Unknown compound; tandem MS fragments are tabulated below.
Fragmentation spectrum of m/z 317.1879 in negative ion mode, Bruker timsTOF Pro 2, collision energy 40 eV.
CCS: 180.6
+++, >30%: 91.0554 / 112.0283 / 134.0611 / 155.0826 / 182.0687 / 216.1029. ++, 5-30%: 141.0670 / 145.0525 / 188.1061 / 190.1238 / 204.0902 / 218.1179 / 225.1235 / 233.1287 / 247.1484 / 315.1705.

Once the [M-H]- adduct is accounted for, M = 317.1879 + 1.0073 = 318.1952 Da.
Exam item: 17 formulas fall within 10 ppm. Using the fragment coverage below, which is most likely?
C18H26N2O3 +2.6 ppm, 98%
C13H27ClN6O +5.3 ppm, 84%
C12H27N6O2P +5.9 ppm, 95%
C11H23FN8O2 +7.5 ppm, 98%
Tie-break: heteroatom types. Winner C18H26N2O3 (+2.6 ppm, RDBE 7); runner-up C11H23FN8O2 needs more element kinds.
Top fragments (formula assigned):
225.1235 C11H17N2O3-, loss of C7H8
216.1029 C13H14NO2-, loss of C5H11NO
182.0687 C8H10N2O3-, loss of C10H15
155.0826 C7H11N2O2-, loss of C11H14O
141.0670 C6H9N2O2-, loss of C12H16O
134.0611 C8H8NO-, loss of C10H17NO2
91.0554 C7H7-, loss of C11H18N2O3
Assign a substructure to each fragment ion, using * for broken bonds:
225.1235 *C(=O)NC(C(=O)NCC(O)C1CC1)C(C)C
216.1029 *C(=O)C(NC(=O)c1ccccc1C)C(C)C
182.0687 *C(=O)NC(*)C(=O)NCC(O)C1CC1
141.0670 *NC(=O)C(NC(*)=O)C(C)C
Confirmed: Cc1ccccc1C(=O)NC(C(=O)NCC(O)C1CC1)C(C)C (C18H26N2O3).
